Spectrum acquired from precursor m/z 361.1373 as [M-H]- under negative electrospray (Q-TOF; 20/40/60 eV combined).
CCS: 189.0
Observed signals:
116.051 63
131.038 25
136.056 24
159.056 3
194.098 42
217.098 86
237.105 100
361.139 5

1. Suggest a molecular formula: C19H20F2N2O3
2. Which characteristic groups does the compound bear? amide; phenol; tertiary amine; benzene ring; morpholine; aryl fluoride
3. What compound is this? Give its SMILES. c1ccc(C(C(=O)NCc2ccc(O)c(F)c2)N2CCOCC2)c(F)c1
